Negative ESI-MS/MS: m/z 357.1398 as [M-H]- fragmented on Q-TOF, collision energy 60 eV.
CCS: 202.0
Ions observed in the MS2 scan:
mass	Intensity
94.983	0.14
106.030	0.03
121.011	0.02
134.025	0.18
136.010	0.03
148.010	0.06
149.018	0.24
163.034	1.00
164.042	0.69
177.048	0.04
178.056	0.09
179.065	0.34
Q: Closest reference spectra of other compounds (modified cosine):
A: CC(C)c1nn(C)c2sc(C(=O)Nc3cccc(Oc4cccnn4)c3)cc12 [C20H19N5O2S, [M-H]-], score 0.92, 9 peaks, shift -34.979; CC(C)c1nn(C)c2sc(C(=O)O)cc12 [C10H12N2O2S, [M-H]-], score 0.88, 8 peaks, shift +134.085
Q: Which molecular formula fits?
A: C18H22N4O2S
Q: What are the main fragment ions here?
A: 179.065 C9H11N2S-; 178.056 C9H10N2S-; 177.048 C9H9N2S-; 164.042 C8H8N2S-; 163.034 C8H7N2S-; 149.018 C7H5N2S-; 148.010 C7H4N2S-; 134.025 C7H4NO2-
Q: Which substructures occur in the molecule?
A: amide, primary amine, benzene ring, thiophene, pyrazole
Q: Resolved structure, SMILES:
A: CC(C)c1nn(C)c2sc(C(=O)Nc3ccc(OCCN)cc3)cc12
